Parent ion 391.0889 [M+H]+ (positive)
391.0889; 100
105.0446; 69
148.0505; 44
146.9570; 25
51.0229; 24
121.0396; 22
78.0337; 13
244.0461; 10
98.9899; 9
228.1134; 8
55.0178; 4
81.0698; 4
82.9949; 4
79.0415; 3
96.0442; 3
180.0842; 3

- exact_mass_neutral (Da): 390.0820
- Which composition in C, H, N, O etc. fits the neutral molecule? C17H18N4O3S2
- Identify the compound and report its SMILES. C1CCCC(NS(=O)(=O)c2cccs2)(c2nc(-c3cccnc3)no2)C1
- Instrument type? Orbitrap ID-X, MSn scans merged into one pseudo-MS2
- Energy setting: NCE 20/40/45/60 merged
